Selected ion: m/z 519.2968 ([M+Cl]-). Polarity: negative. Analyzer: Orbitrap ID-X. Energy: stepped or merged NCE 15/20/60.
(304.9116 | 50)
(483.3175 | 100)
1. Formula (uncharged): C25H40N8O2
2. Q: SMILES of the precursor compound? CC(=O)NC1CC(NC(C)(C)C)CCC1N1CCC(Nc2ncnc3cc(C(C)(C)C)nn23)C1=O
